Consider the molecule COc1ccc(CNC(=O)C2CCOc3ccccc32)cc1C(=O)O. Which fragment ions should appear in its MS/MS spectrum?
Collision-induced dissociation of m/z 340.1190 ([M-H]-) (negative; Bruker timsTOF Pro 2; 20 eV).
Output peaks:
s, 30-100%: 119.0499 [C8H7O-], 266.1190 [C17H16NO2-]. m, 5-30%: 133.0656 [C9H9O-], 176.0718 [C10H10NO2-], 296.1302 [C18H18NO3-], 340.1196 [C19H18NO5-]. w, 0-5%: 294.1142 [C18H16NO3-].
CCS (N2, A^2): 184.3
